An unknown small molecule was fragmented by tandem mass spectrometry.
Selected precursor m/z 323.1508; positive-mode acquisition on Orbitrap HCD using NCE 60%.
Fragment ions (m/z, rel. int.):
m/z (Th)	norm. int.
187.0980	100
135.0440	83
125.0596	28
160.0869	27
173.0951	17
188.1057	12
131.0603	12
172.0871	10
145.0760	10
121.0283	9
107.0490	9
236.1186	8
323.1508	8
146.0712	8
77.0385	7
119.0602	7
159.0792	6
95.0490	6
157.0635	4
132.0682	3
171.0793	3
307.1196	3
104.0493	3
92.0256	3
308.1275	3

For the [M+H]+ case the neutral comes to 323.1508 - 1.0073 = 322.1435 Da.
Candidate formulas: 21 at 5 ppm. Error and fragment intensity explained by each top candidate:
C9H20FN8O2P +1.4 ppm, 85%
C18H18N4O2 +1.7 ppm, 100%
C15H19FN4O3 -1.8 ppm, 98%
C18H18N4O2 explains the most fragment signal, so it is taken as the formula (+1.7 ppm, 12 rings plus double bonds).
Sub-formulas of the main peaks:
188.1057 C10H12N4+, loss of C8H7O2
187.0980 C10H11N4+, loss of C8H8O2
172.0871 C10H10N3+, loss of C8H9NO2
160.0869 C9H10N3+, loss of C9H9NO2
146.0712 C8H8N3+, loss of C10H11NO2
135.0440 C8H7O2+, loss of C10H12N4; methylenedioxybenzyl or methoxybenzoyl
121.0283 C7H5O2+, loss of C11H14N4
107.0490 C7H7O+, loss of C11H12N4O
77.0385 C6H5+, loss of C12H14N4O2; phenyl
Cleavage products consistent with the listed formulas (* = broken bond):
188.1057 *NCc1ccnc(-c2cnn(C)c2)c1
187.0980 *NCc1ccnc(-c2cnn(C)c2)c1
172.0871 *Cc1ccnc(-c2cnn(C)c2)c1
160.0869 *c1ccnc(-c2cnn(C)c2)c1
Confirmed: COc1cccc(C(=O)NCc2ccnc(-c3cnn(C)c3)c2)c1 (C18H18N4O2).
